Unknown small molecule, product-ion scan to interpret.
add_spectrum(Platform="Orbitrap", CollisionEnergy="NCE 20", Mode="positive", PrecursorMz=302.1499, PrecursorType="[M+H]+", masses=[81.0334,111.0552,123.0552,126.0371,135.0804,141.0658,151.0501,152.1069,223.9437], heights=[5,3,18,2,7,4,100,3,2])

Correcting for [M+H]+, the parent compound comes out at 302.1499 - 1.0073 = 301.1426 Da.
Tolerance 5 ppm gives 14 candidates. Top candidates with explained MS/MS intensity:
C16H19N3O3 -0.1 ppm, 97%
C9H19N9OS -2.3 ppm, 26%
C10H20N7O2P +3.4 ppm, 97%
C13H20FN3O4 -3.9 ppm, 97%
Coverage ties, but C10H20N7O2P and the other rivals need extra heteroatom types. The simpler C16H19N3O3 is right (-0.1 ppm; RDBE 9).
Explained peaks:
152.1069 C9H14NO+, loss of C7H6N2O2
151.0501 C7H7N2O2+, loss of C9H13NO
135.0804 C9H11O+, loss of C7H9N3O2
123.0552 C6H7N2O+, loss of C10H13NO2
Fragment-to-structure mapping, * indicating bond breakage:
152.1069 *NCCc1ccc(OC)cc1
151.0501 *C(=O)Cn1nc(C)ccc1=O
135.0804 *CCc1ccc(OC)cc1
123.0552 *Cn1nc(C)ccc1=O
Conclusion: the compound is COc1ccc(CCNC(=O)Cn2nc(C)ccc2=O)cc1, formula C16H19N3O3.
